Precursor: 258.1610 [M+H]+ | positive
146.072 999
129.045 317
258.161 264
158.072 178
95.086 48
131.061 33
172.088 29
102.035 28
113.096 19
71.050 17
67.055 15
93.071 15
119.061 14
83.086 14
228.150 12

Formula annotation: C15H19N3O
Structural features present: benzene ring, pyrimidine
Structure, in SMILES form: c1ccc2c(NCCCC3CCOC3)ncnc2c1
Instrument: Bruker timsTOF Pro 2
Which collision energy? 40 eV
CCS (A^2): 159.3
